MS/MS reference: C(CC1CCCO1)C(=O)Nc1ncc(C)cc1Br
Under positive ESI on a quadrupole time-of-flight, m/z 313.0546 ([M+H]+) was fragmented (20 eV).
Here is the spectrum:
High (over 30%) at m/z 127.076 [C7H11O2+].
Mid (5 to 30%) at m/z 313.055 [C13H18BrN2O2+]; 186.988 [C6H8BrN2+]; 85.029 [C4H5O2+].
Low (up to 5%) at m/z 109.065 [C7H9O+]; 81.070 [C6H9+].
Ion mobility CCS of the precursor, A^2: 157.5
